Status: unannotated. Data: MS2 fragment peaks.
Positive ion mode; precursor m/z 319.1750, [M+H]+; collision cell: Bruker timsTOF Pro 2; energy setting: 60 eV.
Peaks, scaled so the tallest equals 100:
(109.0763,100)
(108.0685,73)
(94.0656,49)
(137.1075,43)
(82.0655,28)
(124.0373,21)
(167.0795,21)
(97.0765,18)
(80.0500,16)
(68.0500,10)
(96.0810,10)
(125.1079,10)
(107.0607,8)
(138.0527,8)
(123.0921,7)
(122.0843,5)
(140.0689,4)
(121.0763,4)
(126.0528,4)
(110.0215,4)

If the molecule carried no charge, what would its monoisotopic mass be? 318.1667. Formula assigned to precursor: C14H22F3N4O+. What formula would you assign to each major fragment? 137.1075 C8H13N2+; 109.0763 C6H9N2+; 108.0685 C6H8N2+; 94.0656 C6H8N+; 82.0655 C5H8N+. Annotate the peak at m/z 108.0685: C6H8N2+. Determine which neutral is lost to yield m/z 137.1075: C6H9F3N2O. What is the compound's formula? C14H21F3N4O. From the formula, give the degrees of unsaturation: 5. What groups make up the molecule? lactam; tertiary amine; piperazine; pyrazole; trifluoromethyl. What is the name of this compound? 4-[(1-ethyl-3,5-dimethyl-1H-pyrazol-4-yl)methyl]-1-(2,2,2-trifluoroethyl)piperazin-2-one. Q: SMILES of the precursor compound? CCn1nc(C)c(CN2CCN(CC(F)(F)F)C(=O)C2)c1C.
